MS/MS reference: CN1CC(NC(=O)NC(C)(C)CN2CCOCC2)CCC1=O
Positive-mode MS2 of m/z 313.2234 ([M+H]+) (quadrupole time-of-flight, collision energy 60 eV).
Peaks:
72.082|42 "C4H10N+", 82.066|145 "C5H8N+", 84.082|221 "C5H10N+", 86.061|450 "C4H8NO+", 96.082|77 "C6H10N+", 98.061|70 "C5H8NO+", 98.097|116 "C6H12N+", 110.072|68 "C5H8N3+", 111.056|34 "C5H7N2O+", 112.076|724 "C6H10NO+", 115.087|109 "C5H11N2O+", 126.092|77 "C7H12NO+", 127.100|349, 142.123|1000 "C8H16NO+", 154.098|65 "C7H12N3O+", 155.082|62 "C7H11N2O2+"
